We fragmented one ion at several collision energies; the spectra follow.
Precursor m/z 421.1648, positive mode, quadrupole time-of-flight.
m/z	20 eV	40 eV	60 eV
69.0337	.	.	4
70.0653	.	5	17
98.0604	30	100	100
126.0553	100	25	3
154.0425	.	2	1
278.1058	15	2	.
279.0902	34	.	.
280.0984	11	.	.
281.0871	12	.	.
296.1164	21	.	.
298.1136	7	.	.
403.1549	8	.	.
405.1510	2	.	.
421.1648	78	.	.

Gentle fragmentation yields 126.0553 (C6H8NO2+) as the main ion, while stronger fragmentation makes 98.0604 (C5H8NO+) the main ion.
1. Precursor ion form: [M+H]+
2. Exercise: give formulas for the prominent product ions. 296.1164 C14H19ClN3O2+; 279.0902 C14H16ClN2O2+; 278.1058 C14H17ClN3O+; 126.0553 C6H8NO2+; 98.0604 C5H8NO+; 70.0653 C4H8N+
3. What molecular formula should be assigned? C20H25ClN4O4
4. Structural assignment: C(CNC(=O)CN1CCCC1=O)(NC(=O)CN1CCCC1=O)c1ccc(Cl)cc1
